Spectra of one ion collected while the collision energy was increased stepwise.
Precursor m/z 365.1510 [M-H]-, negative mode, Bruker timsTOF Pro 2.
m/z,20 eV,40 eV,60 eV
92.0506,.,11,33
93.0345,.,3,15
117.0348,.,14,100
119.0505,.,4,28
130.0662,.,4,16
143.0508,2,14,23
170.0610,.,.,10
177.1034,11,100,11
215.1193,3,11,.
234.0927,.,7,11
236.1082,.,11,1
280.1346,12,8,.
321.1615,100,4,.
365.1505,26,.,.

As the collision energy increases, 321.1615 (C20H21N2O2-) gives way to 117.0348 (C8H5O-) as the dominant ion.
Question: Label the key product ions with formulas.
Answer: 321.1615 C20H21N2O2-; 215.1193 C13H15N2O-; 177.1034 C10H13N2O-; 170.0610 C11H8NO-; 143.0508 C10H7O-; 130.0662 C9H8N-; 119.0505 C8H7O-; 117.0348 C8H5O-
Question: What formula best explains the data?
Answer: C21H22N2O4
Question: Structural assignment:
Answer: CCCN(C(=O)c1ccc(C(=O)O)c(C)n1)C(C)c1cc2ccccc2o1
